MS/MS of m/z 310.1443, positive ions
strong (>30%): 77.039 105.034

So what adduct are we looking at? [M+H]+
Molecular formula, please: C19H19NO3
Inferred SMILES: CCOC(=O)C1(NC(=O)c2ccccc2)Cc2ccccc2C1
Instrument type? Bruker timsTOF Pro 2
Energy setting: 40 eV
CCS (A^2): 170.0
